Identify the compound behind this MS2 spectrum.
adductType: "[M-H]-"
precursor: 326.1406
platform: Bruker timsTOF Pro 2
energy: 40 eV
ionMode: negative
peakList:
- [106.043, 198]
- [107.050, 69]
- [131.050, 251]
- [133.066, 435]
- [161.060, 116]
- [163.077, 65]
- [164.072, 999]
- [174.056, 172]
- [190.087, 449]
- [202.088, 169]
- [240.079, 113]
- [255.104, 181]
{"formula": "C19H21NO4", "smiles": "COc1cc(C(=O)NC2(CO)COc3ccccc3C2)ccc1C"}
